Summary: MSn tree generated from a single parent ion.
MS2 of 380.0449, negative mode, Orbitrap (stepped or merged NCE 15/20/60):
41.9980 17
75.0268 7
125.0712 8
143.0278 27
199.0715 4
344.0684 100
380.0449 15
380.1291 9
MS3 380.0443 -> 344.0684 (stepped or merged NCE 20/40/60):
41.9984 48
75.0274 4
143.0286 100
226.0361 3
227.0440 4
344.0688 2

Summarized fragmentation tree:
C14H14ClF3N3O2S- -(ClH)-> C14H13F3N3O2S-
Adduct: [M+Cl]-
Formula: C14H14F3N3O2S
Smiles: CCCSc1nnc(CNC(=O)c2cccc(C(F)(F)F)c2)o1
